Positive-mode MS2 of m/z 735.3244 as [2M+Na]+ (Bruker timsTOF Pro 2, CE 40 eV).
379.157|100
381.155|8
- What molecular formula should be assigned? C19H24N4OS
- Label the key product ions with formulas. 379.157 C19H24N4NaOS+
